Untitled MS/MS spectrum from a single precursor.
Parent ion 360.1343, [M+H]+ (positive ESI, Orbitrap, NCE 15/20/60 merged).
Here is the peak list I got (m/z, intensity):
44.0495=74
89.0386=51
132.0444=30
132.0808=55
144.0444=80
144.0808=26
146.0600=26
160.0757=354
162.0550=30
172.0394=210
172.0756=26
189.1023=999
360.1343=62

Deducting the [M+H]+ adduct from the precursor gives 360.1343 - 1.0073 = 359.1270 Da.
Mass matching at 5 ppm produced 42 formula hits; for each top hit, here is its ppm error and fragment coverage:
C21H17N3O3 +0.1 ppm, 100%
C11H15F2N9O3 +1.2 ppm, 100%
C15H18N7O2P +3.0 ppm, 100%
C18H18FN3O4 -3.1 ppm, 100%
C16H17F4N3O2 +3.7 ppm, 100%
Coverage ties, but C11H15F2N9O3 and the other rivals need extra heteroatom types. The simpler C21H17N3O3 is right (+0.1 ppm; RDBE 15).
Main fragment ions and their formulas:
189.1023 C11H13N2O+, loss of C10H5NO2
172.0394 C10H6NO2+, loss of C11H12N2O
160.0757 C10H10NO+, loss of C11H8N2O2
144.0444 C9H6NO+, loss of C12H12N2O2
132.0808 C9H10N+, loss of C12H8N2O3
89.0386 C7H5+, loss of C14H13N3O3
44.0495 C2H6N+, loss of C19H12N2O3
Substructure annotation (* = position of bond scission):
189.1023 *N1CCC2(C1)C(=O)Nc1ccccc12
172.0394 *C(=O)c1c[nH]c(=O)c2ccccc12
144.0444 *c1c[nH]c(=O)c2ccccc12
Verdict: c1ccc2c(c1)C1(CCN(C(=O)c3c[nH]c(=O)c4ccccc34)C1)C(=O)N2 (formula C21H17N3O3).
